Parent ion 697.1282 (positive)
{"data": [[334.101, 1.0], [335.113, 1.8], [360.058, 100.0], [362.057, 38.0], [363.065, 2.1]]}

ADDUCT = [2M+Na]+
NEUTRAL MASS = 337.0693
FORMULA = C14H15ClF3NO3
INSTRUMENT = Bruker timsTOF Pro 2
COLLISION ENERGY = 20 eV
CCS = 245.2
